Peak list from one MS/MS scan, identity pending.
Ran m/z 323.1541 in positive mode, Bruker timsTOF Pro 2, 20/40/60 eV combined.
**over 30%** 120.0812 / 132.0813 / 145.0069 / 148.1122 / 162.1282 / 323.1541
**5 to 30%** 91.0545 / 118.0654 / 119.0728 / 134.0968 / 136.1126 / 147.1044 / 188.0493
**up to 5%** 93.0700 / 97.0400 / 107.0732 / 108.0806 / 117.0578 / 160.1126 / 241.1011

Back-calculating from [M+H]+, 323.1541 - 1.0073 yields a neutral mass of 322.1468 Da.
My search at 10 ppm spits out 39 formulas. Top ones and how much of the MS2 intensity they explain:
C15H19F5N2 -0.1 ppm, 83%
C23H18N2 -0.5 ppm, 83%
C15H22N4O2S +1.5 ppm, 100%
Alternative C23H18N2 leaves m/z 145.0069 unexplained; C15H22N4O2S annotates it as C4H5N2O2S+.
Going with C15H22N4O2S here - most fragments fit it, +1.5 ppm off, RDBE 7.
Interpretation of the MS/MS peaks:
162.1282 C11H16N+, loss of C4H7N3O2S
148.1122 C10H14N+, loss of C5H9N3O2S
147.1044 C10H13N+, loss of C5H10N3O2S
145.0069 C4H5N2O2S+, loss of C11H18N2
136.1126 C9H14N+, loss of C6H9N3O2S
134.0968 C9H12N+, loss of C6H11N3O2S
132.0813 C9H10N+, loss of C6H13N3O2S
120.0812 C8H10N+, loss of C7H13N3O2S
91.0545 C7H7+, loss of C8H16N4O2S
Taken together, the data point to c1c(C)cccc1N(CC)CCNS(=O)(=O)c1cnn(C)c1 (C15H22N4O2S).
